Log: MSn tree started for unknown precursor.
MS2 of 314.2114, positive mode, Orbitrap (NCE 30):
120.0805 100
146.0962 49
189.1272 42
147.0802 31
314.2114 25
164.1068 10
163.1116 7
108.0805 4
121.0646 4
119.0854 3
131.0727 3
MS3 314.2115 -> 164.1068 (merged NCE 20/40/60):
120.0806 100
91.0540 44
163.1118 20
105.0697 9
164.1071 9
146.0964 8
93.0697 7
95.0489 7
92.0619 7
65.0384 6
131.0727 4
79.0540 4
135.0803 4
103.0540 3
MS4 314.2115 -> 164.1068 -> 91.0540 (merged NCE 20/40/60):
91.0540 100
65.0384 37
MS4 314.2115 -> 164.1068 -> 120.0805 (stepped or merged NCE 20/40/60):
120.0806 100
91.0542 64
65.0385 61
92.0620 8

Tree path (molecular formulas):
C20H28NO2+ -(C10H14O)-> C10H14NO+ -(C3H7NO)-> C7H7+
C20H28NO2+ -(C10H14O)-> C10H14NO+ -(C2H4O)-> C8H10N+
adduct	[M+H]+
formula	C20H27NO2
smiles	Cc1ccc(NCC(O)COc2cc(C)ccc2C(C)C)cc1
